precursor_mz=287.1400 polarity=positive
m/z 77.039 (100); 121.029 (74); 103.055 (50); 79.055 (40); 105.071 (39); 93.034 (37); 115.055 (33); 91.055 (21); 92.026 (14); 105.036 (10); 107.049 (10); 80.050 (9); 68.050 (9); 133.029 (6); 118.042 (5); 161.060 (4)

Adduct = [M+H]+
Candidate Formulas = C14H23O4P (-2.3 ppm), C15H23ClO3 (-3.0 ppm), C16H18N2O3 (+3.4 ppm), C13H22ClF3O (+5.6 ppm), C10H19N6O2P (+7.0 ppm); 30 CHNOPSFCl formulas within 10 ppm
Formula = C16H18N2O3
Fragments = 121.029 C7H5O2+; 105.071 C8H9+; 103.055 C8H7+; 79.055 C6H7+; 77.039 C6H5+
Smiles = C=CCOc1ccccc1C(=O)N1CCC(O)(CC#N)C1
Instrument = Bruker timsTOF Pro 2
Collision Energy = 60 eV
